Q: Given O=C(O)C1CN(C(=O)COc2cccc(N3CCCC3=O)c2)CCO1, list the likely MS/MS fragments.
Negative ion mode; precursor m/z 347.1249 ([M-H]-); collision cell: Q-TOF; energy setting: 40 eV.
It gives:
BIG PEAKS (30-100%): 130.0517, 176.0729, 201.1038
SMALL PEAKS (0-5%): 134.0609
Collision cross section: 178.2
